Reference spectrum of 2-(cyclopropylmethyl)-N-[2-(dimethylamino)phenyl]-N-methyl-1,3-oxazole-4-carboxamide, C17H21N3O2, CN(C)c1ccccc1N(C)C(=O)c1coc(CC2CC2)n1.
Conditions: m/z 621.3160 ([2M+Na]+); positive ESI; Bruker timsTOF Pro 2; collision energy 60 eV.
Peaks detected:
{m/z: 322.154 Int.: 1000 <C17H21N3NaO2+> / m/z: 173.095 Int.: 152 / m/z: 172.088 Int.: 132 / m/z: 188.084 Int.: 23}
CCS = 249.7
